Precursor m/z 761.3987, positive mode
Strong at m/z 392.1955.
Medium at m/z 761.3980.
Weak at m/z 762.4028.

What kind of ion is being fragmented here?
[2M+Na]+
Formula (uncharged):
C21H27N3O3
Assigned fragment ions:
392.1955 C21H27N3NaO3+
Instrument:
Bruker timsTOF Pro 2
Which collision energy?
20 eV
Collision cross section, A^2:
287.9
